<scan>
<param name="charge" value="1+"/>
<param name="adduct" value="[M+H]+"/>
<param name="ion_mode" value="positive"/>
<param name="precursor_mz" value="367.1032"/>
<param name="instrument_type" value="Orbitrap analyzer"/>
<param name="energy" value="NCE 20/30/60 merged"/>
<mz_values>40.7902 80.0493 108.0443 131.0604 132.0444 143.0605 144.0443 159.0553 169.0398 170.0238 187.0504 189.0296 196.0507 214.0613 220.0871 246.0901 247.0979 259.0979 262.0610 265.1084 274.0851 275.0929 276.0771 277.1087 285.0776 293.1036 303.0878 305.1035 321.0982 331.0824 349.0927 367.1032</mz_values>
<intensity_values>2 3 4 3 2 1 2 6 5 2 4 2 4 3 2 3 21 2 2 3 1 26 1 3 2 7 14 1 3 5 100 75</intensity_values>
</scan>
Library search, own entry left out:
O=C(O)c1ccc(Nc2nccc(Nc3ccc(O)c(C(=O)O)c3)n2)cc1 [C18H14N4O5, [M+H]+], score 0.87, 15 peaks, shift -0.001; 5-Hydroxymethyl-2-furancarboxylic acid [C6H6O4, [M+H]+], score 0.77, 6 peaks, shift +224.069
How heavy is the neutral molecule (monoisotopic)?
366.0964
Neutral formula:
C18H14N4O5
Annotated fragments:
349.0927 C18H13N4O4+, 331.0824 C18H11N4O3+, 303.0878 C17H11N4O2+, 293.1036 C16H13N4O2+, 275.0929 C16H11N4O+, 247.0979 C15H11N4+, 169.0398 C10H5N2O+, 108.0443 C6H6NO+
SMILES:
O=C(O)c1cccc(Nc2nccc(Nc3ccc(O)c(C(=O)O)c3)n2)c1
Name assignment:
5-))2-(3-Carboxyanilino)pyrimidin-4-yl(amino(-2-hydroxybenzoic acid
